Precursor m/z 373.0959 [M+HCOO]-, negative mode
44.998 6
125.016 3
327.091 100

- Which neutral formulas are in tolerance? C18H17ClN2O2 (-0.5 ppm), C9H19ClFN6O2P (-0.8 ppm), C13H20ClF3N2S (-3.3 ppm), C10H14FN8O2P (+4.8 ppm); 31 CHNOPSFCl formulas within 5 ppm
- Which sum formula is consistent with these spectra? C18H17ClN2O2
- formula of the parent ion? C19H18ClN2O4-
- Which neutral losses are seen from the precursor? CH2O2 (formic acid from the adduct) to 327.091
- Connectivity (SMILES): O=C(Cc1ccc(Cl)cc1)NC1CC(=O)N(c2ccccc2)C1
- Instrument: Orbitrap ID-X
- Which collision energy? NCE 15
